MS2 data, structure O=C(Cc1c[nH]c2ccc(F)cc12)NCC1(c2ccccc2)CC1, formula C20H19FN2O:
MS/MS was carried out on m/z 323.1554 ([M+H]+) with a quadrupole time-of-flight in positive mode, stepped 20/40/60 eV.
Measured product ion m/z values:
Strong [30-100%]: 148.1133 148.0567 [C9H7FN+] | Medium [5-30%]: 323.1569 [C20H20FN2O+] 131.0866 116.0629 103.0554 91.0554 | Weak [0-5%]: 193.0779 [C10H10FN2O+] 146.0410 [C9H5FN+] 129.0709 119.0738 115.0551 106.0664 101.0398
